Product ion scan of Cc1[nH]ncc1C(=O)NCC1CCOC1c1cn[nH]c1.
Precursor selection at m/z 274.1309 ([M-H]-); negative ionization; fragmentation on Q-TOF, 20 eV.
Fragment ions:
strong (>30%): 137.072 136.052
medium (5-30%): 274.131 124.050 81.047
weak (<5%): 244.123 138.071 119.061 119.058 117.047 107.064 106.054
